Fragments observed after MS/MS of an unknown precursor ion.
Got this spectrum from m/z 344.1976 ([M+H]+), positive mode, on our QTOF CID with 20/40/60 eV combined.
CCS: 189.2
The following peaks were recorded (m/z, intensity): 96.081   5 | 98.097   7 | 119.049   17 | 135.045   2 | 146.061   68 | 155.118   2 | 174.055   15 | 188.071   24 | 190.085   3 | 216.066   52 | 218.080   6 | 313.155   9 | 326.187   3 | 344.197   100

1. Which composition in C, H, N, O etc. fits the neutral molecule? C19H25N3O3
2. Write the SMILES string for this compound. CNCC1CCCN(C(=O)c2nc(-c3ccc(OC)cc3)oc2C)C1
